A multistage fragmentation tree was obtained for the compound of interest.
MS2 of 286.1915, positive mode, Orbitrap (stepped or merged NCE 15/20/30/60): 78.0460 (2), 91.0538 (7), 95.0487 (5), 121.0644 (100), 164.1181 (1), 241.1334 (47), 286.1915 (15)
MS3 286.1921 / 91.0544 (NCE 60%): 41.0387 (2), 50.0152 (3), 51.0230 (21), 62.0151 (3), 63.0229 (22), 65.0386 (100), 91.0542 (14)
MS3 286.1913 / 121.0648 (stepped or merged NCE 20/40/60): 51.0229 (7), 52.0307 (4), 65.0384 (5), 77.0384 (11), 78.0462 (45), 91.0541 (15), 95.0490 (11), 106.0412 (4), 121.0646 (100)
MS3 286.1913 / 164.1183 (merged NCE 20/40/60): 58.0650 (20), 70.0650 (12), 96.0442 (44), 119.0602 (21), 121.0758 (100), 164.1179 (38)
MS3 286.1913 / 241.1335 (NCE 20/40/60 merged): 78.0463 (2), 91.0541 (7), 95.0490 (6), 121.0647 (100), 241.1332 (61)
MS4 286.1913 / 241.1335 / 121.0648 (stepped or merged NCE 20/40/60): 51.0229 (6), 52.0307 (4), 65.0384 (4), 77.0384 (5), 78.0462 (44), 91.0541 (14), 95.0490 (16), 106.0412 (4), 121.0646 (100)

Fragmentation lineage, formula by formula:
C17H24N3O+, minus C10H17N3O gives C7H7+
C17H24N3O+, minus C9H15N3 gives C8H9O+
C17H24N3O+, minus C8H10O gives C9H14N3+
C17H24N3O+, minus C2H7N gives C15H17N2O+, minus C7H8N2 gives C8H9O+
Question: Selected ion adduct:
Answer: [M+H]+
Question: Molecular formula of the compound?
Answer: C17H23N3O
Question: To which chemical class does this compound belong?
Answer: Benzenoids > Benzene and substituted derivatives > Benzylamines
Question: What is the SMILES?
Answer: COc1ccc(CN(CCN(C)C)c2ccccn2)cc1
Question: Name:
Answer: Mepyramine
